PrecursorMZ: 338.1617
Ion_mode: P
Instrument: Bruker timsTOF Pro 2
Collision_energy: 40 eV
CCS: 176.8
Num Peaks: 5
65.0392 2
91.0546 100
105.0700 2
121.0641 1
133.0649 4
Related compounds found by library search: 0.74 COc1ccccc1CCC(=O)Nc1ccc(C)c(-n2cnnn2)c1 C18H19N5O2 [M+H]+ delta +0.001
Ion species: [M+H]+
Based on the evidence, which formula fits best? C18H19N5O2
Which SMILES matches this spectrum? N(CCc1ccc(OCc2ccccc2)cc1)C(=O)Cn1cnnn1
